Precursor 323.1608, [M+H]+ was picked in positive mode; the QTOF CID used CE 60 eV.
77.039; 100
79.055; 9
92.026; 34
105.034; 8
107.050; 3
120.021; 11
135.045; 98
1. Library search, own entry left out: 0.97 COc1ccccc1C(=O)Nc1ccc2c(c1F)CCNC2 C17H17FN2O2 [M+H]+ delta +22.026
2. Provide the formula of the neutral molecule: C16H22N2O5
3. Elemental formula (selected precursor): C16H23N2O5+
4. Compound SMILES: COc1ccccc1C(=O)N1CCOC(CN(C)CC(=O)O)C1
